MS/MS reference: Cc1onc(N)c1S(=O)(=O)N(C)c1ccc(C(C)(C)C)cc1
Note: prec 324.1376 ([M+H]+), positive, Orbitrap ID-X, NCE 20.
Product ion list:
324.138(100) 163.135(37)
231.149(19) 164.143(10)
148.111(9) 217.157(9)
162.127(9) 132.081(7)
